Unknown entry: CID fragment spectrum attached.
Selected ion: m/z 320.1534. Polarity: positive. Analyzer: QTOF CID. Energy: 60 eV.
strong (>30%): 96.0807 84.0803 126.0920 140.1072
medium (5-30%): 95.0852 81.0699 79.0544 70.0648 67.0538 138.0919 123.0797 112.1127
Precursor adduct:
[M+H]+
Neutral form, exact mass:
319.1453
Best-matching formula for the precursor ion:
C14H26NO5S+
List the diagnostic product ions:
84.0803 = tetrahydropyridinium (piperidine type)
State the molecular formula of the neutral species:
C14H25NO5S
What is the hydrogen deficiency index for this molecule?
3
Can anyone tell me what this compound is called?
3-{1-[2-(2-methylpropane-2-sulfonyl)acetyl]piperidin-3-yl}propanoic acid
Propose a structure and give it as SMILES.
CC(C)(C)S(=O)(=O)CC(=O)N1CCCC(CCC(=O)O)C1
